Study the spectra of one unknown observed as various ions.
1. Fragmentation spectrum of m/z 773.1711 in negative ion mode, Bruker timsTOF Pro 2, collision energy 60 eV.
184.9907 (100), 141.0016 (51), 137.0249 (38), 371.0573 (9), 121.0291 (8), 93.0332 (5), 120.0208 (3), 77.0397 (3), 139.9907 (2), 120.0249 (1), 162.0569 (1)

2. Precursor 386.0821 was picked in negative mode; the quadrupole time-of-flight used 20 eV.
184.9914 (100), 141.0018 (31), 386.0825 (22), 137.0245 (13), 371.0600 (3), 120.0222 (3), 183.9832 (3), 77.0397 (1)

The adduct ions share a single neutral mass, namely 387.0892 from 773.1711 as [2M-H]-, 387.0894 from 386.0821 as [M-H]-.
Question: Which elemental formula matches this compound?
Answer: C18H17N3O5S
Question: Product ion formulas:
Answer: from the [M-H]- precursor, 371.0600 C17H13N3O5S-; 184.9914 C7H5O4S-; 141.0018 C6H5O2S-
Question: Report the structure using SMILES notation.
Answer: c1(C)c(NS(=O)(=O)c2ccc(C(=O)O)cc2)c(=O)n(-c2ccccc2)n1C
